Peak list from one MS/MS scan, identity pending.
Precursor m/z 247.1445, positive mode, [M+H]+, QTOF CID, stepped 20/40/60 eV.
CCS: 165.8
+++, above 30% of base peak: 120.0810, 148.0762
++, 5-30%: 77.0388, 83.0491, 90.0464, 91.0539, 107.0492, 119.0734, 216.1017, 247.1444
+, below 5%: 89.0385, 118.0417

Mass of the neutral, [M+H]+ basis: 247.1445 - 1.0073 = 246.1372 Da
Note: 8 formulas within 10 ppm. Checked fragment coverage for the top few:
C14H18N2O2 +1.6 ppm, 100%
C9H19ClN6 +5.1 ppm, 38%
C7H15FN8O +7.9 ppm, 98%
Equal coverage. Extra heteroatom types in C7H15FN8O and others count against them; C14H18N2O2 stands (+1.6 ppm, RDBE 7).
Fragment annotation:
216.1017 C13H14NO2+, loss of methylamine (CH5N)
148.0762 C9H10NO+, loss of C5H9NO
120.0810 C8H10N+, loss of C6H9NO2
119.0734 C8H9N+, loss of C6H10NO2
107.0492 C7H7O+, loss of C7H12N2O
91.0539 C7H7+, loss of C7H12N2O2; benzyl/tropylium
90.0464 C7H6+, loss of C7H13N2O2
83.0491 C5H7O+, loss of C9H12N2O
77.0388 C6H5+, loss of C8H14N2O2; phenyl
Rough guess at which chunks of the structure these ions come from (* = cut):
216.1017 *C(=O)c1ccc(CNC(=O)C2CC2C)cc1
148.0762 *Cc1ccc(C(=O)NC)cc1
107.0492 *C(=O)c1ccc(*)cc1
91.0539 *Cc1ccc(*)cc1
Compound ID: N-methyl-4-{[(2-methylcyclopropyl)formamido]methyl}benzamide; molecular formula C14H18N2O2; SMILES CNC(=O)c1ccc(CNC(=O)C2CC2C)cc1
Stereochemistry: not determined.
